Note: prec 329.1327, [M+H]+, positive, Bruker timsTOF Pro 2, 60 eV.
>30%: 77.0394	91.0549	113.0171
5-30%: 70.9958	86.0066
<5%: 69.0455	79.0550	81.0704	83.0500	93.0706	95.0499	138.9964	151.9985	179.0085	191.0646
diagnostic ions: 91.0549 = benzyl/tropylium, 77.0394 = phenyl
formula: C18H20N2O2S
rdbe: 10
smiles: O=C(Nc1nc(Cc2ccccc2)cs1)C1CC12CCOCC2
